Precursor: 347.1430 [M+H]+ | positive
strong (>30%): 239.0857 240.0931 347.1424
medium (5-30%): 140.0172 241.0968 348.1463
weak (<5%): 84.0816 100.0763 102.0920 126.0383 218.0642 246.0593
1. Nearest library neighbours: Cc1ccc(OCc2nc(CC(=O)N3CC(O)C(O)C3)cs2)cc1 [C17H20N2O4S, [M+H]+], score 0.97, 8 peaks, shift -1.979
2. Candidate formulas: C18H22N2O3S (+1.8 ppm), C13H17F3N6O2 (-2.3 ppm), C12H23N6O2PS (+4.7 ppm); 78 CHNOPSFCl formulas within 10 ppm
3. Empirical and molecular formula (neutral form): C18H22N2O3S
4. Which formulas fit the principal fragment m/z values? 246.0593 C13H12NO2S+; 240.0931 C11H16N2O2S+; 239.0857 C11H15N2O2S+; 140.0172 C6H6NOS+; 100.0763 C5H10NO+
5. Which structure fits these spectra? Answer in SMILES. CCC1(O)CN(C(=O)Cc2csc(COc3ccc(C)cc3)n2)C1
6. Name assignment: 1-(3-ethyl-3-hydroxyazetidin-1-yl)-2-{2-[(4-methylphenoxy)methyl]-1,3-thiazol-4-yl}ethan-1-one
7. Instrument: Bruker timsTOF Pro 2
8. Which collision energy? 20 eV
9. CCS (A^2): 190.6
